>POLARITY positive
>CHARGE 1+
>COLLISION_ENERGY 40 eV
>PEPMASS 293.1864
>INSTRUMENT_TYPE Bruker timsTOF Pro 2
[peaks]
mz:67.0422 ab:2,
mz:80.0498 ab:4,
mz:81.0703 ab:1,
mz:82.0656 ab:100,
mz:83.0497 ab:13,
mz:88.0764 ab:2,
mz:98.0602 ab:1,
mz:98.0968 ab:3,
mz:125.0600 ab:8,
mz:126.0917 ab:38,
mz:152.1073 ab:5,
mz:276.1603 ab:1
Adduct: [M+H]+
Formula: C16H24N2O3
Smiles: COc1cccc(OCCNC(=O)CC2CCNCC2)c1
Name: N-[2-(3-methoxyphenoxy)ethyl]-2-(piperidin-4-yl)acetamide
